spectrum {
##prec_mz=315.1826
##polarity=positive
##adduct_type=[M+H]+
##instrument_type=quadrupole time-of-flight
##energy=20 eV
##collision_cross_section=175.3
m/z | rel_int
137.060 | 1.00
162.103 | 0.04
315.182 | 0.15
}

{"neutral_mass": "314.1743", "formula": "C17H22N4O2", "precursor_ion": "C17H23N4O2+", "fragments": "162.103 C9H12N3+, 137.060 C8H9O2+", "rdbe": "9", "smiles": "Cc1oc(C)c(C)c1C(=O)NC1CCN(c2ncccn2)CC1"}
